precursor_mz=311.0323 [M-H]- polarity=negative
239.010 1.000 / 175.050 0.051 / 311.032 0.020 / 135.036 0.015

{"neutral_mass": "312.0392", "formula": "C10H11F3N2O4S", "name": "3-[N-methyl-2-(trifluoromethyl)pyridine-3-sulfonamido]propanoic acid", "smiles": "CN(CCC(=O)O)S(=O)(=O)c1cccnc1C(F)(F)F", "instrument": "Bruker timsTOF Pro 2", "collision_energy": "20 eV", "ccs": "166.0"}
